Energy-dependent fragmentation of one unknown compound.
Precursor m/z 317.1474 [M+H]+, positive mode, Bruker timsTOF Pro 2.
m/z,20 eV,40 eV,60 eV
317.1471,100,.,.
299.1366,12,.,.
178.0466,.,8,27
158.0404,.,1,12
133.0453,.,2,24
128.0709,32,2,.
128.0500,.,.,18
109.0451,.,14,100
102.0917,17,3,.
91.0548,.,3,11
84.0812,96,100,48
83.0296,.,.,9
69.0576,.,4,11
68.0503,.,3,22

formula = C15H19F3N2O2
smiles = CCC1(O)CN(C(=O)NC(Cc2ccccc2)C(F)(F)F)C1
name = 3-ethyl-3-hydroxy-N-(1,1,1-trifluoro-3-phenylpropan-2-yl)azetidine-1-carboxamide
